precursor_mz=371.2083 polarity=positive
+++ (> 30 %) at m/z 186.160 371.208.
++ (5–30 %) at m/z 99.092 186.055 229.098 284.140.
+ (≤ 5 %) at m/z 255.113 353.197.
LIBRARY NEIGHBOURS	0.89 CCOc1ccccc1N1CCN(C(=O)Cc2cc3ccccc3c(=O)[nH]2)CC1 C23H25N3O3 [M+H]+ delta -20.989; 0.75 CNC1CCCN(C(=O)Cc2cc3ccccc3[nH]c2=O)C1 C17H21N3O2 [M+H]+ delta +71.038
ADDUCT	[M+H]+
NEUTRAL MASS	370.2005
FORMULA	C20H26N4O3
FRAGMENTS	284.140 C16H18N3O2+, 229.098 C13H13N2O2+, 186.160 C9H20N3O+, 186.055 C11H8NO2+, 99.092 C5H11N2+
NAME	2-[4-(4-hydroxy-8-methylquinoline-3-carbonyl)piperazin-1-yl]-N-(propan-2-yl)acetamide
SMILES	Cc1cccc2c(O)c(C(=O)N3CCN(CC(=O)NC(C)C)CC3)cnc12
INSTRUMENT	Bruker timsTOF Pro 2
COLLISION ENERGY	20 eV
CCS	195.2
